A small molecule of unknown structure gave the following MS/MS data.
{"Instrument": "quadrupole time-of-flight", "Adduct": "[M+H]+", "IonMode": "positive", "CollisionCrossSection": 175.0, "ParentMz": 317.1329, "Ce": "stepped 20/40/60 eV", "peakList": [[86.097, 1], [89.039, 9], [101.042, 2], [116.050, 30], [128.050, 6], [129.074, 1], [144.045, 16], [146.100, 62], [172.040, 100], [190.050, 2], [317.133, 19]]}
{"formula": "C17H20N2O2S", "smiles": "CC(C)C1CN(C(=O)c2c[nH]c3ccccc3c2=O)CCS1"}
